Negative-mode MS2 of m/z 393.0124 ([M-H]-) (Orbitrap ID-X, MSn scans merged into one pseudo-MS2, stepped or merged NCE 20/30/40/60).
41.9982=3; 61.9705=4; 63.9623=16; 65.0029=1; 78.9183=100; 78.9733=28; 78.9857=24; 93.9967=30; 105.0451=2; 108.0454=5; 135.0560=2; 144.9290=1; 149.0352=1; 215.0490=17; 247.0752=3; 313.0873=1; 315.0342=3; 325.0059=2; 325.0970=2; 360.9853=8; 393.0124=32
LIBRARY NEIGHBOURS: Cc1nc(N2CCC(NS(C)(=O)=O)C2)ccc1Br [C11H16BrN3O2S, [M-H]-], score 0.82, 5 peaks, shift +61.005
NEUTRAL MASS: 394.0198
FORMULA: C13H19BrN2O5S
FRAGMENTS: 93.9967 CH4NO2S-, 78.9733 HNO2S-, 78.9183 Br-
DIAGNOSTIC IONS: 78.9183 = bromide, 41.9982 = cyanate
SMILES: O=C(NCC1(OC)CCN(S(C)(=O)=O)CC1)c1ccc(Br)o1
